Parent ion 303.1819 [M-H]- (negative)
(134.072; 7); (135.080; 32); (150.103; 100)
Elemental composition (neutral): C16H24N4O2. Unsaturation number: 7. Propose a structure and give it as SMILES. N(C(=O)CCNC(=O)C1CC1C)c1cnc(C(C)(C)C)nc1. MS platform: Bruker timsTOF Pro 2. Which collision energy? 60 eV. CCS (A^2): 191.1.
